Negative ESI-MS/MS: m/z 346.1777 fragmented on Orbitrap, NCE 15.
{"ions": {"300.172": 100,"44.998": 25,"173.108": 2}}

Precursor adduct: [M+HCOO]-
Which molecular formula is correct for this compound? C17H23N3O2
Predicted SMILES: Cc1cccc2[nH]cc(CCNC(=O)NC3CCOCC3)c12
